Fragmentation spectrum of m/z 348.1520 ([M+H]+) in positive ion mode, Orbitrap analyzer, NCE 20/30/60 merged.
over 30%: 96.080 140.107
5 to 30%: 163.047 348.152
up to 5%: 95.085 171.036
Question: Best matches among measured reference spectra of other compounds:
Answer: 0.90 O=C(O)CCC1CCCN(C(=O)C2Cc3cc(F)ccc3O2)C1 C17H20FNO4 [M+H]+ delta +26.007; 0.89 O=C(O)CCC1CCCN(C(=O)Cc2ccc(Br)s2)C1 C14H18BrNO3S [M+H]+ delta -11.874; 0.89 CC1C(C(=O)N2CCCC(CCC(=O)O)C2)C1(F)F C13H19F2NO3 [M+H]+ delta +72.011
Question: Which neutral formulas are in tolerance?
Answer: C19H23FNO2P (-0.9 ppm), C11H27FN3O4PS (+1.0 ppm), C12H21N5O7 (+1.8 ppm), C10H23F2N5O4S (+2.4 ppm), C15H20F3N3O3 (-2.7 ppm); 33 CHNOPSFCl formulas within 5 ppm
Question: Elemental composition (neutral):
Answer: C15H20F3N3O3
Question: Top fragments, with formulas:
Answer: 171.036 C7H5F2N2O+, 163.047 C6H6F3N2+, 140.107 C8H14NO+, 96.080 C6H10N+, 95.085 C7H11+
Question: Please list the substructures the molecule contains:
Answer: carboxylic acid; amide; piperidine; pyrazole; trifluoromethyl
Question: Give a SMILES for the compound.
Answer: Cn1nc(C(F)(F)F)cc1CC(=O)N1CCCC(CCC(=O)O)C1
